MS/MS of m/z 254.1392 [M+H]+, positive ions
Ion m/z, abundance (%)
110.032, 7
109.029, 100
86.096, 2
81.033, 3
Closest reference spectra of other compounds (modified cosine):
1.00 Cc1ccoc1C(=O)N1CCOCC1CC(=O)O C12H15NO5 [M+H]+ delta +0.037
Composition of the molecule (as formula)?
C13H19NO4
Peak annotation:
109.029 C6H5O2+
Top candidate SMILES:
Cc1ccoc1C(=O)N(CCC(=O)O)CC(C)C
Instrument:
Bruker timsTOF Pro 2
Collision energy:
40 eV
CCS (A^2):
153.0
